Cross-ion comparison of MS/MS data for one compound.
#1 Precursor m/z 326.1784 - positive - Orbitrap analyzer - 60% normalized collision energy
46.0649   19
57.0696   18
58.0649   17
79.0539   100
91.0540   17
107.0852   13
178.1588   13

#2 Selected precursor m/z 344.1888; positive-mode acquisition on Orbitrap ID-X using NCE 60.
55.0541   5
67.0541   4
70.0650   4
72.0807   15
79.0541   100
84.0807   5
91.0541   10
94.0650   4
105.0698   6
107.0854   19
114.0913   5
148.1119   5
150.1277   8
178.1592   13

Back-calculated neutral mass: 343.1817 from 326.1784 as [M+H-H2O]+, 343.1815 from 344.1888 as [M+H]+.
Q: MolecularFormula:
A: C17H29NO4S
Q: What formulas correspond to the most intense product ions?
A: from the [M+H-H2O]+ precursor, 107.0852 C8H11+; 91.0540 C7H7+; 79.0539 C6H7+; 58.0649 C3H8N+; 57.0696 C4H9+
Q: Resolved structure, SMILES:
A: CC(C)S(=O)(=O)CC(=O)N1CC(C)(C)OC2(CC3CCC2C3)C1
